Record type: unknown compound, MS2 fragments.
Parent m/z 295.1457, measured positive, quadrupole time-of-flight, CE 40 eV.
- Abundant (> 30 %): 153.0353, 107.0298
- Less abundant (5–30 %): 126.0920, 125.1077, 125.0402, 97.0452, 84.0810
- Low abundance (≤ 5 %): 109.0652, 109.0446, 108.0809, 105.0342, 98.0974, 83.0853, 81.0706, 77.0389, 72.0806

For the [M+H]+ case the neutral comes to 295.1457 - 1.0073 = 294.1384 Da.
Accurate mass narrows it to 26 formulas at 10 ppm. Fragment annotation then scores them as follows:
C8H19FN8OS -0.8 ppm, 82%
C15H19FN2O3 +1.5 ppm, 100%
C11H18N8S +3.1 ppm, 78%
C18H18N2O2 +5.4 ppm, 78%
C10H22N4O4S +7.6 ppm, 95%
Most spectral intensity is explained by C15H19FN2O3; it sits at +1.5 ppm with RDBE 7.
Main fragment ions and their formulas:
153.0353 C8H6FO2+, loss of C7H14N2O
125.1077 C7H13N2+, loss of C8H7FO3
107.0298 C7H4F+, loss of C8H16N2O3
97.0452 C6H6F+, loss of C9H14N2O3
84.0810 C5H10N+, loss of C10H10FNO3; tetrahydropyridinium (piperidine type)
Observed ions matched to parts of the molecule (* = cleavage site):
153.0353 *C(=O)c1ccc(CO)c(F)c1
107.0298 *Cc1ccc(*)cc1F
97.0452 *c1ccc(*)c(F)c1
The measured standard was N-(2,2-dimethyl-6-oxopiperidin-3-yl)-3-fluoro-4-(hydroxymethyl)benzamide (C15H19FN2O3), SMILES c1c(C(=O)NC2CCC(=O)NC2(C)C)ccc(CO)c1F.
